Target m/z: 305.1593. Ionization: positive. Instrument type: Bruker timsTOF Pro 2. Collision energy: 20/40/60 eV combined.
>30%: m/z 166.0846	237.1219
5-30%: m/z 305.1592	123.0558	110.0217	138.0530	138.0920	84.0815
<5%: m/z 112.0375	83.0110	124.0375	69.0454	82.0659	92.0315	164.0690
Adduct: [M+H]+. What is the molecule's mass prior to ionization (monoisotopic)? 304.1511. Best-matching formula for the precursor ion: C13H20F3N4O+. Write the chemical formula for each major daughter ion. 237.1219 C10H16F3N2O+, 166.0846 C7H11F3N+, 123.0558 C6H7N2O+. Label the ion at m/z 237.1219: C10H16F3N2O+. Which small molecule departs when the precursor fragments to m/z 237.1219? C3H4N2. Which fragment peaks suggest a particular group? 84.0815 = tetrahydropyridinium (piperidine type). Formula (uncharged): C13H19F3N4O. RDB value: 5. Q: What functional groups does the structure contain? amide, tertiary amine, piperidine, pyrazole, trifluoromethyl. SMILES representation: O=C(CCn1cccn1)NC1CCCN(CC(F)(F)F)C1.
